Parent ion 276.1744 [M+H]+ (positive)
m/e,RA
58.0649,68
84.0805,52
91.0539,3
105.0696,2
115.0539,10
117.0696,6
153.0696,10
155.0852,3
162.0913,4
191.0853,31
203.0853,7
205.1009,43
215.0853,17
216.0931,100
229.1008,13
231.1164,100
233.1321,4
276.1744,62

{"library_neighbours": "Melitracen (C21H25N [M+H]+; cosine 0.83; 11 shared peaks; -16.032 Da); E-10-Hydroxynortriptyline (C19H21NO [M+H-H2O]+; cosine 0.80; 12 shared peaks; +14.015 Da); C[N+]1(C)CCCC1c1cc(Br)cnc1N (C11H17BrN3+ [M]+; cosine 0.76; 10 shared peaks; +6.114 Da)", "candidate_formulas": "C12H22F5N (-0.4 ppm), C10H19F2N7 (+0.4 ppm), C20H21N (-1.0 ppm), C12H25N3O2S (+1.4 ppm), C7H20F3N7O (-3.7 ppm)", "formula": "C20H21N", "neutral_losses": "C2H7N (dimethylamine or ethylamine) to 231.1164", "diagnostic_ions": "58.0649 = dimethyliminium", "groups": "tertiary amine; benzene ring", "smiles": "c1cccc2c1C(=CCCN(C)C)c1ccccc1C=C2", "name": "cyclobenzaprine", "instrument": "Orbitrap ID-X", "collision_energy": "NCE 30"}
